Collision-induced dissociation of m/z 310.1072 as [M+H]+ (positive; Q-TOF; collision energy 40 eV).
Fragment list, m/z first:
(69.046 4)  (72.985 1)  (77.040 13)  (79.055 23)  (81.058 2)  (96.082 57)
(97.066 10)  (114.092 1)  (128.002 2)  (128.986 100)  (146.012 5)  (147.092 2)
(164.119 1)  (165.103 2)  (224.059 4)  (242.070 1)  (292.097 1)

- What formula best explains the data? C13H16ClN5O2
- Structure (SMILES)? C1(O)CC(Cn2cccn2)CC1NC(=O)c1[nH]ncc1Cl
- Proposed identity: rac-4-chloro-N-[(1R,2R)-2-hydroxy-4-[(1H-pyrazol-1-yl)methyl]cyclopentyl]-1H-pyrazole-5-carboxamide
